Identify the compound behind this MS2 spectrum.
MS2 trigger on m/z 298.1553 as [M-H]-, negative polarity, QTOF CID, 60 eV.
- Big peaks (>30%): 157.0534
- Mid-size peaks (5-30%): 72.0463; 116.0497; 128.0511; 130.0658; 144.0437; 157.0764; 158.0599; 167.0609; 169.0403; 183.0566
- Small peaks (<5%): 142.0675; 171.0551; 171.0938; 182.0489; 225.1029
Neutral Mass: 299.1634
Precursor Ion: C17H20N3O2-
Fragments: 183.0566 C11H7N2O-; 167.0609 C11H7N2-; 157.0764 C10H9N2-; 157.0534 C10H7NO-; 116.0497 C8H6N-
Formula: C17H21N3O2
Groups: amide; tertiary amine; benzene ring; pyridine; pyrrolidine
Smiles: CCC(=O)NC1CCN(Cc2cc(=O)[nH]c3ccccc23)C1
